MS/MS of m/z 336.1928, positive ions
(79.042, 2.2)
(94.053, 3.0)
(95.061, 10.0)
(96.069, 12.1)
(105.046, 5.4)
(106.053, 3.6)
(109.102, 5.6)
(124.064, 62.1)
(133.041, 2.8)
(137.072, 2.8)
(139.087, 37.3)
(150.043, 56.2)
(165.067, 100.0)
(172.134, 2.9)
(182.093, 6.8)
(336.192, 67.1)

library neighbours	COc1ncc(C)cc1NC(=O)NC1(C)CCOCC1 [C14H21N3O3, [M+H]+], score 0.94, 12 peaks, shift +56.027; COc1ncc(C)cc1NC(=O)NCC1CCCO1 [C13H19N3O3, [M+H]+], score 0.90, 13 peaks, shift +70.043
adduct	[M+H]+
candidate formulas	C15H30FN3S2 (-3.0 ppm), C17H25N3O4 (+3.0 ppm), C10H22FN9O3 (+7.6 ppm); 28 CHNOPSFCl formulas within 10 ppm
formula	C17H25N3O4
precursor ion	C17H26N3O4+
smiles	COc1ncc(C)cc1NC(=O)NC(C)C1CC(C(=O)O)C1(C)C
instrument	Bruker timsTOF Pro 2
collision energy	20/40/60 eV combined
ccs	186.0
